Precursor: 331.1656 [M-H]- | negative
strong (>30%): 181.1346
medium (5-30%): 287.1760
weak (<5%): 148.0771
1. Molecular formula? C18H24N2O4
2. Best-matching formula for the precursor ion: C18H23N2O4-
3. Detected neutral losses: CO2 (carbon dioxide) to 287.1760
4. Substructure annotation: carboxylic acid, amide, tertiary amine, benzene ring, piperidine
5. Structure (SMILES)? CC1CCN(CC(=O)N2CCOc3ccccc3C2C(=O)O)CC1
6. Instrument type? Bruker timsTOF Pro 2
7. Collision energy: 20 eV
8. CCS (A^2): 254.9
